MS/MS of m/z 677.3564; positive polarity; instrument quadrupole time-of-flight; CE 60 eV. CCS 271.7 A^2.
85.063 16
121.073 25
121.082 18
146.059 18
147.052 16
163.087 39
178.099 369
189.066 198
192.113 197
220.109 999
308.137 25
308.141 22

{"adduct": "[2M+H]+", "formula": "C19H22N4O2", "precursor_ion": "C38H45N8O4+", "smiles": "CN1C(=O)CCC(C(=O)N2Cc3ccccc3C2)C1c1cnn(C)c1"}
